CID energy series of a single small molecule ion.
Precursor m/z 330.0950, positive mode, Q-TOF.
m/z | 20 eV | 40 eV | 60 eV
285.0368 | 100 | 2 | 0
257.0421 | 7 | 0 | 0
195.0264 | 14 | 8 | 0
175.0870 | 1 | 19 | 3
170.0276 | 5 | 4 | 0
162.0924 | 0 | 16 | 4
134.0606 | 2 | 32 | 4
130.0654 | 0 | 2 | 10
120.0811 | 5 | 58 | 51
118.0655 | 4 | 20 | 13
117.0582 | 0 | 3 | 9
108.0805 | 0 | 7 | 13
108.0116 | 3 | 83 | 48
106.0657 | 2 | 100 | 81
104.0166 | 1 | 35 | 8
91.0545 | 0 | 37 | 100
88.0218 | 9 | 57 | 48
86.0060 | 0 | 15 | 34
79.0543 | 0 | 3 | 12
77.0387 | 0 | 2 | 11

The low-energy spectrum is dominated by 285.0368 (C11H13N2O3S2+), the high-energy spectrum by 91.0545 (C7H7+).
In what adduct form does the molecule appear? [M+H]+. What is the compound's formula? C13H19N3O3S2. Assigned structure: C1(C(=O)Nc2ccccc2C)CSCN1S(=O)(=O)N(C)C.
